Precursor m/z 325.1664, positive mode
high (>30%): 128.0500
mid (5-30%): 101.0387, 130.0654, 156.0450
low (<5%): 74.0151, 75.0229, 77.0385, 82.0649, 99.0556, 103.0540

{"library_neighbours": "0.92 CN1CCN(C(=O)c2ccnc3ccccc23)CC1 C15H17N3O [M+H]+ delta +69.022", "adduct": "[M+H]+", "neutral_mass": "324.1586", "formula": "C18H20N4O2", "precursor_ion": "C18H21N4O2+", "diagnostic_ions": "77.0385 = phenyl", "smiles": "O=C(c1ccnc2ccccc12)N1CCCC(N2CCNC2=O)C1", "instrument": "Bruker timsTOF Pro 2", "collision_energy": "60 eV", "ccs": "173.4"}
